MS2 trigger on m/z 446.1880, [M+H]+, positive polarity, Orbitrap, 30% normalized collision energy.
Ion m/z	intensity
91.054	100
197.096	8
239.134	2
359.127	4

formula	C26H24FN3O3
precursor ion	C26H25FN3O3+
fragments	197.096 C14H13O+; 91.054 C7H7+
groups	carboxylic acid; tertiary amine; benzene ring; imidazole; aryl fluoride
smiles	O=C(O)c1cnc(CN(Cc2ccc(F)cc2)Cc2ccc(OCc3ccccc3)cc2)[nH]1
